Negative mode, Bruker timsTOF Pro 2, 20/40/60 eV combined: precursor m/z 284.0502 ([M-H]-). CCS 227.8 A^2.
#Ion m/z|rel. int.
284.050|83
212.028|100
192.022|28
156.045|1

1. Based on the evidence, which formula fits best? C13H13ClFNO3
2. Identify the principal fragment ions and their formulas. 212.028 C10H8ClFNO-; 192.022 C10H7ClNO-
3. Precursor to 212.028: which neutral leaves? C3H4O2
4. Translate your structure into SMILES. O=C(O)CCNC(=O)C1CC1c1c(F)cccc1Cl
